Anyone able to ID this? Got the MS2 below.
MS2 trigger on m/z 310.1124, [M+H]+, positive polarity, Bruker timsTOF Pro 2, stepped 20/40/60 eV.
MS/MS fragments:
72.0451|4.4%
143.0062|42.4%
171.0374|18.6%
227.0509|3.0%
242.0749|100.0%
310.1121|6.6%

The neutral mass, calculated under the [M+H]+ assumption, is 310.1124 - 1.0073 = 309.1051 Da.
Within 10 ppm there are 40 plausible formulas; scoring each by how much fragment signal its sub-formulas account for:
C10H14F3N5O3 +0.8 ppm, 100%
C15H17ClFN3O +2.3 ppm, 100%
C13H16FN5OS -2.7 ppm, 100%
C8H19N7O2S2 +3.1 ppm, 100%
C13H13F2N5O2 +4.5 ppm, 100%
Fragment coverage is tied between C15H17ClFN3O and C10H14F3N5O3; the assignment is C15H17ClFN3O (+2.3 ppm, RDBE 8).
Formulas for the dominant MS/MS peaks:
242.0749 C12H14ClFNO+, loss of C3H4N2
227.0509 C11H11ClFNO+, loss of C4H7N2
171.0374 C9H9ClF+, loss of C6H9N3O
72.0451 C3H6NO+, loss of C12H12ClFN2
Product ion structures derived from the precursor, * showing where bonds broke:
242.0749 *CCNC(=O)C(C)(C)c1ccc(Cl)cc1F
227.0509 *CNC(=O)C(C)(C)c1ccc(Cl)cc1F
171.0374 *C(C)(C)c1ccc(Cl)cc1F
72.0451 *CCNC(*)=O
Result: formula C15H17ClFN3O, SMILES CC(C)(C(=O)NCCn1ccnc1)c1ccc(Cl)cc1F
Alternative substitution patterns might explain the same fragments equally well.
